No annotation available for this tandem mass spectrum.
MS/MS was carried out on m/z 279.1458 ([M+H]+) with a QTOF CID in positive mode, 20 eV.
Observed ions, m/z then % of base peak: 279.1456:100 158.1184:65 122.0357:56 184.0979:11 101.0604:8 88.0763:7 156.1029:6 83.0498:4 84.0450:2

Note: [M+H]+ assumed; M = 279.1458 - 1.0073 = 278.1385 Da.
Mass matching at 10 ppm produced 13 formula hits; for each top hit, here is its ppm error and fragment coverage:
C10H19FN4O4 -1.8 ppm, 100%
C13H18N4O3 +2.3 ppm, 100%
C11H23N2O4P -3.7 ppm, 100%
Rather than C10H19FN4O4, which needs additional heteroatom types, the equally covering C13H18N4O3 is selected (+2.3 ppm, RDBE 7).
Main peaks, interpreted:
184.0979 C9H14NO3+, loss of C4H5N3
158.1184 C8H16NO2+, loss of C5H3N3O
122.0357 C5H4N3O+, loss of C8H15NO2
101.0604 C5H9O2+, loss of C8H10N4O
88.0763 C4H10NO+, loss of C9H9N3O2
Identified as CC1CN(C(=O)Nc2cccnn2)CC2(CCOC2)O1 (molecular formula C13H18N4O3).
